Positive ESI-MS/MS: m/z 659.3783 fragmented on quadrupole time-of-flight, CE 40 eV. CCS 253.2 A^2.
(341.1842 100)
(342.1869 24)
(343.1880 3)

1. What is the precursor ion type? [2M+Na]+
2. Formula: C18H26N2O3
